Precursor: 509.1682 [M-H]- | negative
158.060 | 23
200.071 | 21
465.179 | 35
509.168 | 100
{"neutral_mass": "510.1766", "formula": "C28H25F3N2O4", "precursor_ion": "C28H24F3N2O4-", "groups": "carboxylic acid; ketone; methoxy; tertiary amine; benzene ring; pyridine; piperidine", "smiles": "COc1ccc2nccc(C(=O)CCC3CCN(CC#Cc4cc(F)cc(F)c4F)CC3C(=O)O)c2c1", "instrument": "Orbitrap ID-X", "collision_energy": "stepped or merged NCE 20/30/60"}
